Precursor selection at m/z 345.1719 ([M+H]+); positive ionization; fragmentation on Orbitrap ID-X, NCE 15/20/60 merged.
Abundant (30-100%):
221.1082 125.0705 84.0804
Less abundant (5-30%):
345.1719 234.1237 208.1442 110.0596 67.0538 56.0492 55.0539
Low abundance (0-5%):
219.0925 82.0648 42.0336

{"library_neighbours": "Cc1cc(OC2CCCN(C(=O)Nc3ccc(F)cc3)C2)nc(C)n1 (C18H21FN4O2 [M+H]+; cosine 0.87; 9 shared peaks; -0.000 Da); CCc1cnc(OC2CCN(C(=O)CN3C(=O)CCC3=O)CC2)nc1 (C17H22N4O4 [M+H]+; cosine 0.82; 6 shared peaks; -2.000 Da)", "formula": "C18H21FN4O2", "precursor_ion": "C18H22FN4O2+", "fragments": "221.1082 C12H14FN2O+; 125.0705 C6H9N2O+; 84.0804 C5H10N+", "diagnostic_ions": "84.0804 = tetrahydropyridinium (piperidine type)", "smiles": "CCc1cnc(OC2CCN(C(=O)Nc3ccccc3F)CC2)nc1"}
